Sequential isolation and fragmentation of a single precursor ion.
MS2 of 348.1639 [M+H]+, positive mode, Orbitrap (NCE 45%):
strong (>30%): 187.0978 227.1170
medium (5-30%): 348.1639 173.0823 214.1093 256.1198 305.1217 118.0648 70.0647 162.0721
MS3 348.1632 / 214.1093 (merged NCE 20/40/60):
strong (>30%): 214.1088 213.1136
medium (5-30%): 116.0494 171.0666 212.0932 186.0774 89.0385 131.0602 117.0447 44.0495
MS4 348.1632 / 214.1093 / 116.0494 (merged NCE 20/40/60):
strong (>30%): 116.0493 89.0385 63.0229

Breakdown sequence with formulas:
C17H20F2N5O+, minus C6H8F2O gives C11H12N5+
1. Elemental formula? C17H19F2N5O
2. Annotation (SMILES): C=CCC(F)(F)C(=O)N1CCN(c2cc(-c3cccnc3)[nH]n2)CC1
